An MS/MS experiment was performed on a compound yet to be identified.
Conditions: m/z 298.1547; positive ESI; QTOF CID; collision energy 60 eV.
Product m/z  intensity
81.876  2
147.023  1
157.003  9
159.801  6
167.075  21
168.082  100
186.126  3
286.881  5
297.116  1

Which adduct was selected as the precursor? [M+H]+
What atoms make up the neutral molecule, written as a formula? C17H19N3O2
Substructures: amide; alcohol; secondary amine; benzene ring; pyridine; pyrrolidine
Output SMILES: O=C(NCc1cccc(-c2ccccn2)c1)C1CC(O)CN1
Which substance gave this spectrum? (2R,4R)-4-hydroxy-N-{[3-(pyridin-2-yl)phenyl]methyl}pyrrolidine-2-carboxamide
